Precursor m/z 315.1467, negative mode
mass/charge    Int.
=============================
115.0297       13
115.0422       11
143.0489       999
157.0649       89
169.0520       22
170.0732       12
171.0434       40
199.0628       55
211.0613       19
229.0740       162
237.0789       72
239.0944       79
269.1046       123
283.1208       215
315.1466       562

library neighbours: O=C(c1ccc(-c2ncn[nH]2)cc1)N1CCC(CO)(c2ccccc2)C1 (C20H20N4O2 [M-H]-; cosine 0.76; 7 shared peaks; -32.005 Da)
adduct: [M-H]-
neutral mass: 316.1535
formula: C16H20N4O3
fragments: 283.1208 C15H15N4O2-; 269.1046 C14H13N4O2-; 239.0944 C13H11N4O-; 237.0789 C13H9N4O-; 229.0740 C11H9N4O2-
smiles: COCC1CC(OC)CN1C(=O)c1ccc(-c2ncn[nH]2)cc1
name: 5-{4-[(2S,4R)-4-methoxy-2-(methoxymethyl)pyrrolidine-1-carbonyl]phenyl}-1H-1,2,4-triazole
instrument: Bruker timsTOF Pro 2
collision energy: 40 eV
ccs: 184.2
